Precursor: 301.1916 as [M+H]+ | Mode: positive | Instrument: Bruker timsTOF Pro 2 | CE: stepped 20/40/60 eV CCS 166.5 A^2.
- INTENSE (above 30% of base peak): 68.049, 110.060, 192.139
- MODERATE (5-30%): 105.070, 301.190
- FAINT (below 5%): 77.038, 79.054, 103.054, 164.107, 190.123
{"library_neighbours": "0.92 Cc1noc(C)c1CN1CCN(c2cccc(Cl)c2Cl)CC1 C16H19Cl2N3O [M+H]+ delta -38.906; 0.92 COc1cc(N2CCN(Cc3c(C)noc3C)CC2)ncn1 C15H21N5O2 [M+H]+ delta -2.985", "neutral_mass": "300.1838", "candidate_formulas": "C18H24N2O2 (+1.8 ppm), C8H22F2N8O2 (+3.1 ppm), C16H29O3P (-3.7 ppm); 17 CHNOPSFCl formulas within 10 ppm", "formula": "C18H24N2O2", "rdbe": "8", "groups": "tertiary amine, benzene ring", "smiles": "C(Cc1ccccc1)N(Cc1c(C)noc1C)C1CCOC1"}
